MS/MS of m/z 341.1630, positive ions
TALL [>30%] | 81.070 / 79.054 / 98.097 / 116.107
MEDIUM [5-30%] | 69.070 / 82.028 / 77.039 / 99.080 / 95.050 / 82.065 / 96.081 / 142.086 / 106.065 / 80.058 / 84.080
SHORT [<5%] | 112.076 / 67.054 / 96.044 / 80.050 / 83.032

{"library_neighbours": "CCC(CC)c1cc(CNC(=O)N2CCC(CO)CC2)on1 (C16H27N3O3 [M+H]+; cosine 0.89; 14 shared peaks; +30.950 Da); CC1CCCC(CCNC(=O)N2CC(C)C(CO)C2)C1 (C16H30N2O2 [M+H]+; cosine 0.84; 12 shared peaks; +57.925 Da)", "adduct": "[M+H]+", "formula": "C17H25ClN2O3", "fragments": "116.107 C6H14NO+, 98.097 C6H12N+, 81.070 C6H9+, 79.054 C6H7+, 69.070 C5H9+", "diagnostic_ions": "77.039 = phenyl", "smiles": "CCC(CNC(=O)N1CCC(CO)CC1)Oc1ccccc1Cl", "instrument": "Bruker timsTOF Pro 2", "collision_energy": "60 eV", "ccs": "181.6"}
